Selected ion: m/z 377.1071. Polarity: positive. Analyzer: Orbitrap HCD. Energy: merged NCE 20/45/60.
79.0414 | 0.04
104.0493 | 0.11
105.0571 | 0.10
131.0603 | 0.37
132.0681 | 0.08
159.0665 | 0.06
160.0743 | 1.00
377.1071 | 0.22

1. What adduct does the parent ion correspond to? [M+H]+
2. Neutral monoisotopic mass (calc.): 376.0994
3. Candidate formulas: C18H10F2N8 (+0.5 ppm), C20H16N4O2S (+1.1 ppm), C17H23ClFO4P (-2.2 ppm); 71 CHNOPSFCl formulas within 5 ppm
4. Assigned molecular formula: C20H16N4O2S
5. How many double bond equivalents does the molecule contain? 15
6. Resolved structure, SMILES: O=S(=O)(Nc1cc(-c2cccnc2)[nH]n1)c1cccc(-c2ccccc2)c1
